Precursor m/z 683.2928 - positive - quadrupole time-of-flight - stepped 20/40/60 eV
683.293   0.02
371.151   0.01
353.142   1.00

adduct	[2M+Na]+
formula	C17H22N4OS
fragments	353.142 C17H22N4NaOS+
